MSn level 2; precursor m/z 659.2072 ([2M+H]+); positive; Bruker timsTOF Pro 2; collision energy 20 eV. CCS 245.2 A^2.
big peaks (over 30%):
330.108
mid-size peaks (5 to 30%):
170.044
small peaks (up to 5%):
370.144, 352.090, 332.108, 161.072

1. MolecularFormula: C17H16FN3OS
